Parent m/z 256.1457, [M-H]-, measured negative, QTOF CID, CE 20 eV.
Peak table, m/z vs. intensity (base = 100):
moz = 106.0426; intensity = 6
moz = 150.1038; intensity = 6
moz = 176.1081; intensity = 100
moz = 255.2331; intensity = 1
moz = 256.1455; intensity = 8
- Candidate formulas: C7H21ClFN7 (-0.5 ppm), C15H19N3O (+0.6 ppm), C12H20FN3O2 (-3.8 ppm), C8H16FN9 (+6.6 ppm), C9H21F2N3O3 (-8.3 ppm); 8 CHNOPSFCl formulas within 10 ppm
- Deduce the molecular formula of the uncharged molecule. C15H19N3O
- Report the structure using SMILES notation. CC1(C)CN(Cc2c[nH]cn2)Cc2ccccc2O1
